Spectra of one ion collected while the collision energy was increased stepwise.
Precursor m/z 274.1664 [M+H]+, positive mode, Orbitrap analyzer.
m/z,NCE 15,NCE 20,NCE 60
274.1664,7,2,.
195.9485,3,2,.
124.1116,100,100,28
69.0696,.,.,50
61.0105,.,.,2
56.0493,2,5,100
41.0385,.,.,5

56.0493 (C3H6N+) becomes the base peak at high energy, while 124.1116 (C8H14N+) holds that role at low energy.
Q: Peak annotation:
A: 124.1116 C8H14N+, 69.0696 C5H9+, 56.0493 C3H6N+
Q: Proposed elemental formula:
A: C14H19N5O
Q: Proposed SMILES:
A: Cn1ccc(-c2noc(C3CCN3C3CCCC3)n2)n1
